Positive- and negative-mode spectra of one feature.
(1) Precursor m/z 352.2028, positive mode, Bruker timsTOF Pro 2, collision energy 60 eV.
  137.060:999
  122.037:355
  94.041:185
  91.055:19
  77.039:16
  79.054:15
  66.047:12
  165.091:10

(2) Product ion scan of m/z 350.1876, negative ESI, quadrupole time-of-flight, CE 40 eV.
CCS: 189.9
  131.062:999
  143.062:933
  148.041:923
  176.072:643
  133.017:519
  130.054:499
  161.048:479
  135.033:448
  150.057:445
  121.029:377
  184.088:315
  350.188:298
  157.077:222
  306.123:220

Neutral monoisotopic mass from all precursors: 351.1955 from 352.2028 as [M+H]+, 351.1949 from 350.1876 as [M-H]-.
FORMULA	C21H25N3O2
FRAGMENTS	from the [M-H]- precursor, 176.072 C10H10NO2-; 148.041 C8H6NO2-; 143.062 C9H7N2-; 131.062 C8H7N2-; 130.054 C8H6N2-
SMILES	CCOc1ccc(CN2CCCC2c2nc3ccccc3[nH]2)cc1OC
